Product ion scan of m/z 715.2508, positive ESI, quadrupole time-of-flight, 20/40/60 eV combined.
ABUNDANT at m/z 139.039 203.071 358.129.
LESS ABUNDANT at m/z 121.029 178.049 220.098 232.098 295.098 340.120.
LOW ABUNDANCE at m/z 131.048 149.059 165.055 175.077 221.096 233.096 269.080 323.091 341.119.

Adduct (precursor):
[2M+H]+
Computed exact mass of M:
357.1212
What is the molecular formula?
C19H19NO6
What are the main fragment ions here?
358.129 C19H20NO6+, 340.120 C19H18NO5+, 203.071 C12H11O3+, 178.049 C9H8NO3+, 139.039 C7H7O3+
What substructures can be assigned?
carboxylic acid; amide; benzene ring; furan
Top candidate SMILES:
Cc1oc(CNC(=O)C2CC2c2ccc3c(c2)OCCO3)cc1C(=O)O
